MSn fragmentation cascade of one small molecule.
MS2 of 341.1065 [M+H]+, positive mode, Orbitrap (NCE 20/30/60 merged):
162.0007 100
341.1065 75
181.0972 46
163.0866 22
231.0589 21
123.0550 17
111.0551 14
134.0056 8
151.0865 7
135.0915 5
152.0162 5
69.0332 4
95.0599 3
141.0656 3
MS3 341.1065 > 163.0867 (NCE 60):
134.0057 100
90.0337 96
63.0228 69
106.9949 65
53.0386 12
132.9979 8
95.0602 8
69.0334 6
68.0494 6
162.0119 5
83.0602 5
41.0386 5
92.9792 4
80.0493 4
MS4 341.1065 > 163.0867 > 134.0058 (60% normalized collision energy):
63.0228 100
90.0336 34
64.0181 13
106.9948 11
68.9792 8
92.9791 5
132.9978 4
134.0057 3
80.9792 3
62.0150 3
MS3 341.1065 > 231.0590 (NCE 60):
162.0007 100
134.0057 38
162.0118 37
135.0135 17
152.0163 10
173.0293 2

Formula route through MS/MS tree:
C17H17N4O2S+ -(C8H6N2OS)-> C9H11N2O+
C17H17N4O2S+ -(C5H6N2O)-> C12H11N2OS+
1. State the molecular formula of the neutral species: C17H16N4O2S
2. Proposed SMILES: Cc1ccc(=O)n(CC2CN(C(=O)c3ccc4ncsc4c3)C2)n1
3. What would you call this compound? 2-{[1-(1,3-benzothiazole-6-carbonyl)azetidin-3-yl]methyl}-6-methyl-2,3-dihydropyridazin-3-one
